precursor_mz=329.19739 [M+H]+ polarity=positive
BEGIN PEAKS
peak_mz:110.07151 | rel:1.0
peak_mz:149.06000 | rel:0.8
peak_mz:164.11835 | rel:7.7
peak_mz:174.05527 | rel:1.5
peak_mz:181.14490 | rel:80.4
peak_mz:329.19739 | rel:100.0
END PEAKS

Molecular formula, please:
C18H24N4O2
What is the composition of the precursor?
C18H25N4O2+
Major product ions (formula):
181.14490 C9H17N4+, 164.11835 C9H14N3+
Best-matching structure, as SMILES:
CCc1ccc(O)c(C(=O)NC2CCN(c3nccn3C)CC2)c1
Instrument:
Orbitrap ID-X
CE:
NCE 20
